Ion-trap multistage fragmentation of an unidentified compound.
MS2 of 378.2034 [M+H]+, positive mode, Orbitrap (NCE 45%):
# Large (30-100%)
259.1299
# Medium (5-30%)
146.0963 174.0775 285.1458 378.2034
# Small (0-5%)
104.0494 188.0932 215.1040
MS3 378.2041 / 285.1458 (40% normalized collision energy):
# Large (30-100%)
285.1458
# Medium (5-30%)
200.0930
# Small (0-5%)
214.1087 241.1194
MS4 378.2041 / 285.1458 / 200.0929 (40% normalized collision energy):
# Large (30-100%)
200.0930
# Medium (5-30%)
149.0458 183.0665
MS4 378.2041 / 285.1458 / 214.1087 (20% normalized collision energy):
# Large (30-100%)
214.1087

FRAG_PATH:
C20H24N7O+, minus C6H7N gives C14H17N6O+, minus C4H7NO gives C10H10N5+
C20H24N7O+, minus C6H7N gives C14H17N6O+, minus C3H5NO gives C11H12N5+
FORMULA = C20H23N7O
NAME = 4-[2-(4-phenylpiperazinyl)pteridin-4-yl]morpholine
SMILES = c1ccc(N2CCN(c3nc(N4CCOCC4)c4nccnc4n3)CC2)cc1
